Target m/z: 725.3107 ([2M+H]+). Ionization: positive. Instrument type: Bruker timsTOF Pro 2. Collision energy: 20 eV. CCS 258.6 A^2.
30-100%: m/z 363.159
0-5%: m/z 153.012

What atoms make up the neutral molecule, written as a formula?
C18H23ClN4O2
Top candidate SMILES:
Cc1ccc(C(=O)N2CCCCC2c2nnc(CN(C)C)o2)cc1Cl
